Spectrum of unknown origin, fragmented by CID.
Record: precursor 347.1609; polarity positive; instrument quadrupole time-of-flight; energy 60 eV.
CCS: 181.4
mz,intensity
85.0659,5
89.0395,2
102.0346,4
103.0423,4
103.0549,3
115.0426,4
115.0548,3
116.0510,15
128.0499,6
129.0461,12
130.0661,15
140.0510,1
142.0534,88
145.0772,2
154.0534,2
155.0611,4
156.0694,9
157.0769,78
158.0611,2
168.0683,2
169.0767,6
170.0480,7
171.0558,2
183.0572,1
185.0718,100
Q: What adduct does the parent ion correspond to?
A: [M+H]+
Q: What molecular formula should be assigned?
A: C18H22N2O5
Q: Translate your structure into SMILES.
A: COC(=O)c1c(NC(=O)COCC2CCCO2)c2ccccc2n1C
